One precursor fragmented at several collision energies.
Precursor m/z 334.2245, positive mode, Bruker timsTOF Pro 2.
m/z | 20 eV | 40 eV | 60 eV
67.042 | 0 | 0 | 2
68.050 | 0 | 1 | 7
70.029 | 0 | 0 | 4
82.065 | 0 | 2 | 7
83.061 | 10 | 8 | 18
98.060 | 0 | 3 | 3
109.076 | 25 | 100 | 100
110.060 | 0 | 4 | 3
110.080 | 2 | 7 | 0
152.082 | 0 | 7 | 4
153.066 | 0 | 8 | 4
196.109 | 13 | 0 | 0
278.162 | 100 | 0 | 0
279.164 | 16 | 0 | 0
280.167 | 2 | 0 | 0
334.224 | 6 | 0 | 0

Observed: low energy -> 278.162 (C13H20N5O2+) base peak; high energy -> 109.076 (C6H9N2+) base peak.
Precursor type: [M+H]+
Major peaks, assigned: 278.162 C13H20N5O2+, 196.109 C9H14N3O2+, 109.076 C6H9N2+, 83.061 C4H7N2+
Neutral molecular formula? C17H27N5O2
Can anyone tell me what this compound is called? 1-[1-(1-tert-butyl-3-methyl-1H-pyrazol-4-yl)ethyl]-3-[(3,5-dimethyl-1,2-oxazol-4-yl)methyl]urea
Proposed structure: Cc1nn(C(C)(C)C)cc1C(C)NC(=O)NCc1c(C)noc1C
